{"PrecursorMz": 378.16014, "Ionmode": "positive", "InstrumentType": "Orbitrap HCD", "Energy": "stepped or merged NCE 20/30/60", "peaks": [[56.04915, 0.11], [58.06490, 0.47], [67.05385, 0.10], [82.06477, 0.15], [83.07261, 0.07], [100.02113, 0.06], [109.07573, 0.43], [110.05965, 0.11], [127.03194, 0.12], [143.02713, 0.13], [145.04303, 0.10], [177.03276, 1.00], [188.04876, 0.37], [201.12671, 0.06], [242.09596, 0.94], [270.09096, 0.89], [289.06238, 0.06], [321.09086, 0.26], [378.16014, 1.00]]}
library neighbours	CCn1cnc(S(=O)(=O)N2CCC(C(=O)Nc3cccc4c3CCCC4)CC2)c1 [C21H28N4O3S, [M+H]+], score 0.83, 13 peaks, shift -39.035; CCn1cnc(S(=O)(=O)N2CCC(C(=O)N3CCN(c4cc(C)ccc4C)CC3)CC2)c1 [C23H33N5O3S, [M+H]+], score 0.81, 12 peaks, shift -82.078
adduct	[M+H]+
neutral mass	377.1522
candidate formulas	C12H26F2N3O6P (+0.4 ppm), C19H24ClF4N (-1.3 ppm), C17H23N5O3S (+1.9 ppm), C15H25FN3O5P (+3.4 ppm), C9H19F4N9O3 (-4.9 ppm); 50 CHNOPSFCl formulas within 5 ppm
formula	C17H23N5O3S
fragments	270.09096 C11H16N3O3S+; 242.09596 C10H16N3O2S+; 188.04876 C6H10N3O2S+; 143.02713 C5H7N2OS+; 110.05965 C6H8NO+; 109.07573 C6H9N2+; 82.06477 C5H8N+; 58.06490 C3H8N+
smiles	CCn1cnc(S(=O)(=O)N2CCC(C(=O)Nc3ncccc3C)CC2)c1
